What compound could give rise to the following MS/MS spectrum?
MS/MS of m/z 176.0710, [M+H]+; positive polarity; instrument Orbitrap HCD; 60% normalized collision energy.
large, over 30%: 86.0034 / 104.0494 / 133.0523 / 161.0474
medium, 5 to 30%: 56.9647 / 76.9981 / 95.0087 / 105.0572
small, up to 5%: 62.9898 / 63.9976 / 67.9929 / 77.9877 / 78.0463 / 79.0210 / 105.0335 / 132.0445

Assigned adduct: [M+H]+. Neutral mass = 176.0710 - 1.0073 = 175.0637 Da.
Against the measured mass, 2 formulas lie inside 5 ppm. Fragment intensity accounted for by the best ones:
C10H9NO2 +2.3 ppm, 63%
C7H10FNO3 -4.3 ppm, 22%
With C10H9NO2, the peak at m/z 133.0523 becomes C8H7NO+; with C7H10FNO3 it stays unassigned.
C10H9NO2 explains the most fragment signal, so it is taken as the formula (+2.3 ppm, 7 rings plus double bonds).
Diagnostic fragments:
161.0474 C9H7NO2+, loss of a methyl radical (CH3)
133.0523 C8H7NO+, loss of C2H3O
Structural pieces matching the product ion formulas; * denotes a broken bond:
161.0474 *Oc1c[nH]c(=O)c2ccccc12
Best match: 4-methoxy-2h-isoquinolin-1-one (C10H9NO2), SMILES COc1c[nH]c(=O)c2ccccc12
What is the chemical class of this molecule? Isoquinolines and derivatives / Isoquinolones and derivatives
